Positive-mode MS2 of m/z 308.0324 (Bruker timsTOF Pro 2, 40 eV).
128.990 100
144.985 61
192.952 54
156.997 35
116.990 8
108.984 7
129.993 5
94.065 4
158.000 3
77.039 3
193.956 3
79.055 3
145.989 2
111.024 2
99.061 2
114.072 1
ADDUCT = [M+H]+
CANDIDATE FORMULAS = C10H6ClF4N5 (+1.1 ppm), C12H12ClF2NO2S (+1.9 ppm), C9H10ClF4NO4 (+5.5 ppm); 73 CHNOPSFCl formulas within 10 ppm
FORMULA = C12H12ClF2NO2S
FRAGMENTS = 192.952 C6H3ClFO2S+, 128.990 C6H3ClF+, 108.984 C6H2Cl+
SMILES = O=S(=O)(c1ccc(F)cc1Cl)N1CC2C(CF)C2C1
